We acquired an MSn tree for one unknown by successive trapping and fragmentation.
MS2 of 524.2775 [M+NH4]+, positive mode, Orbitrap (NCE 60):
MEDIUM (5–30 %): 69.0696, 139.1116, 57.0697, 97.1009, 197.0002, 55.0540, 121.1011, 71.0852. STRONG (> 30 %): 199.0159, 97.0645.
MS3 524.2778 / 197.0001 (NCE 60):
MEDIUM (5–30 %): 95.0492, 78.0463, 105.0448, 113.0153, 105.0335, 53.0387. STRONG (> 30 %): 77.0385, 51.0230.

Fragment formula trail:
C28H43ClNO6+, minus C19H37NO3 gives C9H6ClO3+
1. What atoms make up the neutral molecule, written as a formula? C28H39ClO6
2. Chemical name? Cylindrol A4
3. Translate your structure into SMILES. CC(=CCc1c(O)c(Cl)c(C)c(C=O)c1O)C(CC1(C)C(C)CCC(=O)C1C)OC(=O)CC(C)C
4. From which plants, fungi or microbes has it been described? Thelonectria lucida
